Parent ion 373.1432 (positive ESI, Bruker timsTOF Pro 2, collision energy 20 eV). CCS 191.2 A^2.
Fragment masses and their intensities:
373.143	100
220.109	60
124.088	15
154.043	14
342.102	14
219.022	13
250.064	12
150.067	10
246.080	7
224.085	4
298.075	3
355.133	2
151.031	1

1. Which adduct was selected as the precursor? [M+H]+
2. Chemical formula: C19H21ClN4O2
3. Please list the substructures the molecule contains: amide, lactam, benzene ring, pyrazole, aryl chloride
4. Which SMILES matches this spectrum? CN1C(=O)CCC(C(=O)Nc2cc3n(n2)CCC3)C1c1cccc(Cl)c1
